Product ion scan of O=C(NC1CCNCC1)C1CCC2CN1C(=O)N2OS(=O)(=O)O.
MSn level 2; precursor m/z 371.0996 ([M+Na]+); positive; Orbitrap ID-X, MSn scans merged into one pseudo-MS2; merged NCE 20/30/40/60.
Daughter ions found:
above 30% of base peak: m/z 247.1530 [C11H20N4NaO+], 291.1431 [C12H20N4NaO3+]
5-30%: m/z 84.0804 [C5H10N+], 166.0952, 192.1105 [C8H15N3NaO+]
below 5%: m/z 55.0541 [C4H7+], 88.0390, 217.0252 [C5H10N2NaO4S+]
